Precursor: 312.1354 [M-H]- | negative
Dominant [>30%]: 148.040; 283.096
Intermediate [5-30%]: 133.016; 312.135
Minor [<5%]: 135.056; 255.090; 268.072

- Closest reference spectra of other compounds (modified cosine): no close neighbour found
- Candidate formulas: C17H19N3O3 (+0.1 ppm), C9H23N5O5S (+2.2 ppm), C14H20FN3O4 (-3.5 ppm), C12H19F4N3O2 (+4.3 ppm), C12H28ClN3S2 (+4.3 ppm); 16 CHNOPSFCl formulas within 5 ppm
- Composition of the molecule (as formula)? C17H19N3O3
- Annotate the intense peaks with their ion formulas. 283.096 C15H13N3O3-; 148.040 C8H6NO2-; 135.056 C7H7N2O-
- Annotated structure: C(=O)(NN=Cc1ccc(OCC)c(OC)c1)c1ccc(C)nc1
- Instrument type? Orbitrap ID-X
- CE: 30% (normalized)
